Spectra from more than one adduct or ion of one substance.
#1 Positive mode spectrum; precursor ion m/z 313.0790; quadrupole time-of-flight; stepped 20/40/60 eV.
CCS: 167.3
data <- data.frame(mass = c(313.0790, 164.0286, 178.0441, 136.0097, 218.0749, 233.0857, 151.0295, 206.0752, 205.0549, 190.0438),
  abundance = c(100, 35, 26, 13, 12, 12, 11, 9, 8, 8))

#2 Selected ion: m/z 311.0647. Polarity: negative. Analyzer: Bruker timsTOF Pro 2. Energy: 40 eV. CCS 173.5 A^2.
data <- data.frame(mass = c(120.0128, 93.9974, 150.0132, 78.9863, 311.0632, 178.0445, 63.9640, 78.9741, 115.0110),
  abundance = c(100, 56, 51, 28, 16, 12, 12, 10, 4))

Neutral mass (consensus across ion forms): 312.0717 from 313.0790 as [M+H]+, 312.0720 from 311.0647 as [M-H]-
1. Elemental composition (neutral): C12H16N4O2S2
2. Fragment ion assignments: from the [M+H]+ precursor, 233.0857 C11H13N4S+, 218.0749 C11H12N3S+, 178.0441 C8H8N3S+, 164.0286 C7H6N3S+, 136.0097 C6H4N2S+
3. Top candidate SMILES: O=S(C)(=O)NC1CCN(c2ncnc3sccc23)CC1
4. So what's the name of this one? N-(1-{thieno[2,3-d]pyrimidin-4-yl}piperidin-4-yl)methanesulfonamide
